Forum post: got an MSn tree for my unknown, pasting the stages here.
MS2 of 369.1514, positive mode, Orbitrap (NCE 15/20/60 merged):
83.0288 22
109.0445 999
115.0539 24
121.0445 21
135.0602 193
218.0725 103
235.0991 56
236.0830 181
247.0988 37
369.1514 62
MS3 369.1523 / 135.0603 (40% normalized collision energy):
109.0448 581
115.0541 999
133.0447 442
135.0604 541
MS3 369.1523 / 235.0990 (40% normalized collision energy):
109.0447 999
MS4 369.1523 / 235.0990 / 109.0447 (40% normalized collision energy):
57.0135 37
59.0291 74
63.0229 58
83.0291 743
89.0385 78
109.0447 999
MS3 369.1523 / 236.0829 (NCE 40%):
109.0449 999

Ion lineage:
C20H19F2N4O+, minus C11H11FN4O gives C9H8F+
C20H19F2N4O+, minus C9H7F gives C11H12FN4O+, minus C4H6N4O gives C7H6F+
C20H19F2N4O+, minus C6H9F2N gives C14H10N3O+
Question: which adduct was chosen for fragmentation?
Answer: [M+H]+
Question: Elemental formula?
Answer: C20H18F2N4O
Question: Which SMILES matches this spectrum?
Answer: c1cc(F)ccc1Cn1nnc(C(=O)NC2CC2c2cccc(F)c2)c1C
